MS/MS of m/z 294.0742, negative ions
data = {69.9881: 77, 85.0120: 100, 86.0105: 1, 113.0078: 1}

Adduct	[M-H]-
Formula	C13H17N3OS2
Precursor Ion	C13H16N3OS2-
Smiles	c1(CC)nnsc1C(=O)NC(c1cccs1)C(C)C
Instrument	Bruker timsTOF Pro 2
Collision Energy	60 eV
Ccs	166.7
